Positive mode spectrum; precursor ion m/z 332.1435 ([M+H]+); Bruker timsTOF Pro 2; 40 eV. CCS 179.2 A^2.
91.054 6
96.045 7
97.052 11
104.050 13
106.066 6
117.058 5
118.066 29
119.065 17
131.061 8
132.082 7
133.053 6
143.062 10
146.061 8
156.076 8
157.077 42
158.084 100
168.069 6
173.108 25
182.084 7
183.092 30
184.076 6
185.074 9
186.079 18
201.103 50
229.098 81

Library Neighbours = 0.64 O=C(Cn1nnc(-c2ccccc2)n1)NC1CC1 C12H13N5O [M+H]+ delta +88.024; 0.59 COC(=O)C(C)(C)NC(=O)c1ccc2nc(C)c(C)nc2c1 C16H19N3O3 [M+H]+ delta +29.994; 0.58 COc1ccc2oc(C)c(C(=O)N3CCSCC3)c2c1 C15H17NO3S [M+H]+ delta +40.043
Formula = C17H21N3O2S
Smiles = Cc1cc(CNc2cccc(C(=O)N3CCSCC3)c2C)no1
